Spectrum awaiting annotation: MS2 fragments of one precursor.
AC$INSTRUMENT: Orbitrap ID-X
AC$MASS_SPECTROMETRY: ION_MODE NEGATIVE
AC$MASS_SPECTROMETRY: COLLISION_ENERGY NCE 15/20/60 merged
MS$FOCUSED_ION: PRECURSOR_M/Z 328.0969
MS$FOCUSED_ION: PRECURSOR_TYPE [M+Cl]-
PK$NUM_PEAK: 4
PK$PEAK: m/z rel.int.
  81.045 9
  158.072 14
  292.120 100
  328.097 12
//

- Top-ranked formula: C16H15N5O
- Proposed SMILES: Cc1nccn1-c1ccc(CNC(=O)c2cccnc2)cn1
